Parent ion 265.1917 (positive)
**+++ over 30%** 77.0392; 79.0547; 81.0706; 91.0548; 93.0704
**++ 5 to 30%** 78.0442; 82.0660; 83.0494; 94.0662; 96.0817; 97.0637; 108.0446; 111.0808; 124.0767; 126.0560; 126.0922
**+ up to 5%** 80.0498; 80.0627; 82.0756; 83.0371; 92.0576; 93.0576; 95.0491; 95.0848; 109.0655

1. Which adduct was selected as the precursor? [M+H]+
2. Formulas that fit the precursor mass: C8H24N8S (-0.2 ppm), C15H24N2O2 (+2.4 ppm), C13H29O3P (-3.8 ppm), C14H29ClO2 (-4.5 ppm), C8H21FN8O (+8.3 ppm); 7 CHNOPSFCl formulas within 10 ppm
3. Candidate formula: C15H24N2O2
4. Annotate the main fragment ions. 93.0704 C7H9+; 91.0548 C7H7+; 81.0706 C6H9+; 79.0547 C6H7+; 77.0392 C6H5+
5. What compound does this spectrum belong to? N-{spiro[2.4]heptan-1-yl}-2-oxa-7-azaspiro[4.4]nonane-7-carboxamide
6. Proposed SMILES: N1(C(=O)NC2CC23CCCC3)CCC2(CCOC2)C1
7. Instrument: Bruker timsTOF Pro 2
8. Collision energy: 60 eV
9. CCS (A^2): 167.6
